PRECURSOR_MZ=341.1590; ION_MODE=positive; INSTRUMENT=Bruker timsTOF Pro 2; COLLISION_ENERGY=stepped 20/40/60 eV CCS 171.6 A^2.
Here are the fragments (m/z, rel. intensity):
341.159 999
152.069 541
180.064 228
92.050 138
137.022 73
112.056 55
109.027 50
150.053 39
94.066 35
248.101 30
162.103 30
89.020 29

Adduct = [M+H]+
Precursor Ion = C16H20F3N4O+
Formula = C16H19F3N4O
Smiles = CN1CC(C(=O)N(CCC#N)Cc2cccnc2)C(C(F)(F)F)C1
